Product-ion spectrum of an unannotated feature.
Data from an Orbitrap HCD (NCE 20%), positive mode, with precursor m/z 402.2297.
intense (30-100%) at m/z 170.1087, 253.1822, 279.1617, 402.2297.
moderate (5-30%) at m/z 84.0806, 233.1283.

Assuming [M+H]+, what neutral mass results? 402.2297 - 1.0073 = 401.2224 Da.
We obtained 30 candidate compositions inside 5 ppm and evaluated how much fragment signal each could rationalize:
C21H28FN5O2 -0.7 ppm, 100%
C16H29ClFN9 +1.4 ppm, 100%
C22H32N3O2P -2.0 ppm, 100%
C23H32ClN3O -2.4 ppm, 100%
C18H29F2N5O3 -3.5 ppm, 100%
Fragments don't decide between C21H28FN5O2 and C16H29ClFN9 here. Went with C21H28FN5O2 (-0.7 ppm, RDBE 10).
Sub-formulas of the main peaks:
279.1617 C14H20FN4O+, loss of C7H9NO
253.1822 C13H22FN4+, loss of C8H7NO2
233.1283 C13H17N2O2+, loss of C8H12FN3
170.1087 C8H13FN3+, loss of C13H16N2O2
84.0806 C5H10N+, loss of C16H19FN4O2; tetrahydropyridinium (piperidine type)
Annotation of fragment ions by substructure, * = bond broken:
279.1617 *C(=O)N1CCCC(N(C)c2ncnc(C(C)C)c2F)C1
253.1822 *N1CCCC(N(C)c2ncnc(C(C)C)c2F)C1
233.1283 *C1CCCN(C(=O)Nc2cccc(OC)c2)C1
170.1087 *N(C)c1ncnc(C(C)C)c1F
Formula C21H28FN5O2 - structure COc1cccc(NC(=O)N2CCCC(N(C)c3ncnc(C(C)C)c3F)C2)c1.
